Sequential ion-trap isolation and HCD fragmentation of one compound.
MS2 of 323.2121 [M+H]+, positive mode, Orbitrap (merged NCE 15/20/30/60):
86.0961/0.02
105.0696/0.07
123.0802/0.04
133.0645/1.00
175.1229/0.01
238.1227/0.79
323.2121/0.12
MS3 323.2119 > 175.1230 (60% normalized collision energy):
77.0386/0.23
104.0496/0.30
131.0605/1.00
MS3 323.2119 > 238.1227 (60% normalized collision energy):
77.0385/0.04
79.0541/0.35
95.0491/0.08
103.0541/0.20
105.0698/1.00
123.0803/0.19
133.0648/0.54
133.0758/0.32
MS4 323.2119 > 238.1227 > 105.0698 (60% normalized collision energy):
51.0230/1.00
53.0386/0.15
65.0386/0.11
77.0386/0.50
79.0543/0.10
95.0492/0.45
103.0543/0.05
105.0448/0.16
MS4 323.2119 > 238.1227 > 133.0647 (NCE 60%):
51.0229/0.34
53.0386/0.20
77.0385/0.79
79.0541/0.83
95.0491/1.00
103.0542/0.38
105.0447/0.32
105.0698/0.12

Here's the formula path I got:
C21H27N2O+ -(C10H12O)-> C11H15N2+
C21H27N2O+ -(C5H11N)-> C16H16NO+ -(C8H7NO)-> C8H9+
C21H27N2O+ -(C5H11N)-> C16H16NO+ -(C7H7N)-> C9H9O+
Suggest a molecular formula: C21H26N2O. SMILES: Cc1ccc(C(=O)Nc2ccc(CN3CCCCC3)cc2)cc1C.
